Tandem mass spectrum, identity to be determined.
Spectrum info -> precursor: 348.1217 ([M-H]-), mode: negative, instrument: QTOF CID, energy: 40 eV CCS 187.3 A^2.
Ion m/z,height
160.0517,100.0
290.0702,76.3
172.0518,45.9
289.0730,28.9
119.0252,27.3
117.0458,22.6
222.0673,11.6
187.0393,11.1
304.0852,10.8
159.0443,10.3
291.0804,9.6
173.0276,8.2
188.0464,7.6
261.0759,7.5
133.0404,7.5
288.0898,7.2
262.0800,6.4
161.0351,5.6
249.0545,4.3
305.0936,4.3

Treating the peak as [M-H]- leaves a neutral of 348.1217 + 1.0073 = 349.1290 Da.
With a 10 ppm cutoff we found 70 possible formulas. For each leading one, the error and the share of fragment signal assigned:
C17H15N7O2 +0.7 ppm, 96%
C14H19ClF3N5 +2.5 ppm, 92%
C12H15F4N7O +4.5 ppm, 93%
C16H19N3O6 +4.6 ppm, 91%
The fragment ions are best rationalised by C17H15N7O2 (delta +0.7 ppm, RDBE 14).
Top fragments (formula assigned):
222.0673 C13H8N3O-, loss of C4H6N4O
172.0518 C9H6N3O-, loss of C8H8N4O
160.0517 C8H6N3O-, loss of C9H8N4O
117.0458 C7H5N2-, loss of C10H9N5O2
Note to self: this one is COc1ccc(NC(=O)c2ccc3nccn3c2)cc1-n1nnnc1C, C17H15N7O2.
